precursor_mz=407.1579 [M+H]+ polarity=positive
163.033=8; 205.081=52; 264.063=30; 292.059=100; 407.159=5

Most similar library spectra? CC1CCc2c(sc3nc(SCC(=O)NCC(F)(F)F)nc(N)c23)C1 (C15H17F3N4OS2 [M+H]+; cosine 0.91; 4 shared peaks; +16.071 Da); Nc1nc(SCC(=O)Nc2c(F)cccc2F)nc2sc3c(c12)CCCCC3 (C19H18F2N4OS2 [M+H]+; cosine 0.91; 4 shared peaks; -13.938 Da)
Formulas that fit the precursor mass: C19H26N4O2S2 (+2.2 ppm), C10H28Cl2N10OS (-9.6 ppm), C15H27F4N2O2PS (+9.7 ppm), C23H28Cl2O2 (+9.8 ppm); 160 CHNOPSFCl formulas within 10 ppm
Composition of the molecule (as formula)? C19H26N4O2S2
PRECURSOR_FORMULA: C19H27N4O2S2+
Q: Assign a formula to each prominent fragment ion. 292.059 C13H14N3OS2+, 264.063 C12H14N3S2+, 205.081 C11H13N2S+
SMILES: CC1CCc2c(sc3nc(SCC(=O)N4CC(C)OC(C)C4)nc(N)c23)C1
Instrument: Bruker timsTOF Pro 2
Collision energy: stepped 20/40/60 eV
CCS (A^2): 200.8
